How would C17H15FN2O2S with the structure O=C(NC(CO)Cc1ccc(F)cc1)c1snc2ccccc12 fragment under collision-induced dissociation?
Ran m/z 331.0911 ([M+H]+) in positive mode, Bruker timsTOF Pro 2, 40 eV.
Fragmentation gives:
strong (>30%): 162.0018 136.0224
medium (5-30%): 109.0459 134.0071
weak (<5%): 109.0116 135.0612
CCS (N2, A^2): 173.0
